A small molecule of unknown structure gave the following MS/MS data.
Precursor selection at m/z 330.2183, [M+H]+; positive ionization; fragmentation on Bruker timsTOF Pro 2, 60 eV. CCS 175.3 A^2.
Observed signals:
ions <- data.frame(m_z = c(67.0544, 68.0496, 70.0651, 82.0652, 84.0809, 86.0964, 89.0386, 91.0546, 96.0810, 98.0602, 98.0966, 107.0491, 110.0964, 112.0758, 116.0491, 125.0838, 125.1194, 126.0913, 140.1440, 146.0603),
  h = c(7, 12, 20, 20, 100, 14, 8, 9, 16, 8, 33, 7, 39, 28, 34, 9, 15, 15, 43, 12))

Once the [M+H]+ adduct is accounted for, M = 330.2183 - 1.0073 = 329.2110 Da.
My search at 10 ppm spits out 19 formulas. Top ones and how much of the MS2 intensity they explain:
C16H28FN3O3 -1.4 ppm, 88%
C19H27N3O2 +2.1 ppm, 100%
C17H32NO3P -2.9 ppm, 88%
C12H24FN9O +6.8 ppm, 90%
C19H27N3O2 accounts for the largest share of fragment intensity and is selected (+2.1 ppm, RDBE 8).
Formulas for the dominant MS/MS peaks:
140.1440 C9H18N+, loss of C10H10N2O2
116.0491 C8H6N+, loss of C11H22N2O2
112.0758 C6H10NO+, loss of C13H18N2O
110.0964 C7H12N+, loss of C12H16N2O2
98.0966 C6H12N+, loss of C13H16N2O2
84.0809 C5H10N+, loss of C14H18N2O2; tetrahydropyridinium (piperidine type)
70.0651 C4H8N+, loss of C15H20N2O2
The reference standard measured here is 2-[4-(cyanomethyl)phenoxy]-N-[1-(2-methylpropyl)piperidin-4-yl]acetamide, C19H27N3O2, CC(C)CN1CCC(NC(=O)COc2ccc(CC#N)cc2)CC1.
